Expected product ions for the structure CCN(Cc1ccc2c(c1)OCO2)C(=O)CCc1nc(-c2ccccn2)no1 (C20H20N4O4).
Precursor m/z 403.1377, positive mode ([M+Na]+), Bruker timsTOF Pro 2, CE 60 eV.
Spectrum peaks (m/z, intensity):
big peaks	135.044 [C8H7O2+]
mid-size peaks	77.039 [C6H5+],105.033 [C7H5O+],128.049 [C9H6N+]
small peaks	137.046,156.075,195.084
CCS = 178.9
